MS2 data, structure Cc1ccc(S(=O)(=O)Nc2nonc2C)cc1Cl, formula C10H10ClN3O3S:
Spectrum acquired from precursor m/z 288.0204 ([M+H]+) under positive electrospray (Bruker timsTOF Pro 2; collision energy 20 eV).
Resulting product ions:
125.0152:25 153.0234:5 188.9777:100 209.0483:3 230.9982:20 288.0198:14
Ion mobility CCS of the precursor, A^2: 159.8
